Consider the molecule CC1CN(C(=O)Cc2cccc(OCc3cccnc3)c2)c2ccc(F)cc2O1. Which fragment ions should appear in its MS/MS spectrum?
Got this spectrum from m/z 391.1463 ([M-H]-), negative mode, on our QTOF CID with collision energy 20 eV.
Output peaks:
- 132.021, 0.051
- 166.067, 0.152
- 224.072, 1.000
- 391.146, 0.075
